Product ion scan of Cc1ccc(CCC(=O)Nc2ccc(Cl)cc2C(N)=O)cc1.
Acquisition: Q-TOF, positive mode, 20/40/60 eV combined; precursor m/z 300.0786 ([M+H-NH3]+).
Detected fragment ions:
105.070 100%; 300.079 21%; 77.039 13%; 79.054 12%; 282.068 10%; 103.055 9%
Collision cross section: 164.7
